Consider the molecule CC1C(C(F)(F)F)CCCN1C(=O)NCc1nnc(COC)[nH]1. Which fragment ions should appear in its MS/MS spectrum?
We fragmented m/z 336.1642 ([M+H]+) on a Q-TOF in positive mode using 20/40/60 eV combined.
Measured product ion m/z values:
M/Z | RelativeIntensity
91.0552 | 62
109.0456 | 146
111.0615 | 210
126.0673 | 156
131.0678 | 148
132.0633 | 155
137.0467 | 308
168.1004 | 640
169.0739 | 999
174.0736 | 158
194.0797 | 302
336.1652 | 238
Ion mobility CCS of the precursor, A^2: 178.2
